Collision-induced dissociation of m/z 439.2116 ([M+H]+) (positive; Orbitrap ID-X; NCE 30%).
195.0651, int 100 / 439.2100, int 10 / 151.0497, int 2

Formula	C27H26N4O2
Rdbe	17
Smiles	COCCn1cc(CC(=O)NC(c2ccccc2)c2nc3ccccc3[nH]2)c2ccccc21
